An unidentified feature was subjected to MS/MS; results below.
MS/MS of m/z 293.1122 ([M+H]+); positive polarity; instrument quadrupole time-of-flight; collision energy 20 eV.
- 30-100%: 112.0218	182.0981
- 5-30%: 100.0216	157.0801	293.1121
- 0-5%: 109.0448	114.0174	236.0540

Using [M+H]+, the arithmetic 293.1122 - 1.0073 gives 292.1049 Da for M.
formula_candidates=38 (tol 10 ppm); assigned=C15H17FN2OS; error=+1.2 ppm; rdbe=8
Fragment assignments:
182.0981 C10H13FNO+, loss of C5H5NS
112.0218 C5H6NS+, loss of C10H12FNO
100.0216 C4H6NS+, loss of C11H12FNO
Pretty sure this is CCN(CCc1nccs1)C(=O)Cc1cccc(F)c1 - formula checks out as C15H17FN2OS.
